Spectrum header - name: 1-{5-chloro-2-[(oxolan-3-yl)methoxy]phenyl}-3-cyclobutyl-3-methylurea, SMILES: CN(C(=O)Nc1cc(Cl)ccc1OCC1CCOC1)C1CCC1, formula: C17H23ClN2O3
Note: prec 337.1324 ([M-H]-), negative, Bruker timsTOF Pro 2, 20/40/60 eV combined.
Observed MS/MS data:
132.010[0.08] 140.998[0.05] 142.006[0.02] 153.012[0.03] 167.986[0.64] 194.037[0.05] 252.067[0.16] 337.133[1.00]
CCS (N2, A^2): 184.0
